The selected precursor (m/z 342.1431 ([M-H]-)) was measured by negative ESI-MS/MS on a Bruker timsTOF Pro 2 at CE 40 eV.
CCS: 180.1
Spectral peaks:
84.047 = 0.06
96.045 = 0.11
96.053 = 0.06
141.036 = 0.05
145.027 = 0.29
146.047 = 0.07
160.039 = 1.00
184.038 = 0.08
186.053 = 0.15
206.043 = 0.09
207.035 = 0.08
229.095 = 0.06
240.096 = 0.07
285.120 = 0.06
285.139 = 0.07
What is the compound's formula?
C16H20F3N3O2
Structure, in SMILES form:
FC(F)(F)c1ccc(N2CCC(N(C)CCC(=O)NC)C2=O)cc1
Proper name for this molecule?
N-methyl-3-[methyl({2-oxo-1-[4-(trifluoromethyl)phenyl]pyrrolidin-3-yl})amino]propanamide
